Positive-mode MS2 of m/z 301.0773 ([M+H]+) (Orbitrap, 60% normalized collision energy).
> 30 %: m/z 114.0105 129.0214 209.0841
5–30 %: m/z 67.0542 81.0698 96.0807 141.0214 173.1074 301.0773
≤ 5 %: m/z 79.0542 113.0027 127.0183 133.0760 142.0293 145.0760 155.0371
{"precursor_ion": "C13H18ClN2O2S+", "formula": "C13H17ClN2O2S", "groups": "aniline nitrogen, pyridine, piperidine, aryl chloride", "smiles": "O=S1(=O)CCC2(CCCN(c3ccncc3Cl)C2)C1"}
